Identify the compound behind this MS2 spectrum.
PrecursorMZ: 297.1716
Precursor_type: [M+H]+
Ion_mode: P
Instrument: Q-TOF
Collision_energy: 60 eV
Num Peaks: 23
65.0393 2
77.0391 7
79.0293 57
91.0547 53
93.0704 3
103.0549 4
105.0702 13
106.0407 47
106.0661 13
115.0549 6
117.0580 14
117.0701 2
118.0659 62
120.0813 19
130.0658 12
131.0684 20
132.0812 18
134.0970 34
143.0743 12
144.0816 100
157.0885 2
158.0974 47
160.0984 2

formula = C17H20N4O
smiles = CCC1CN(C)c2ccccc2CN1C(=O)c1cnccn1
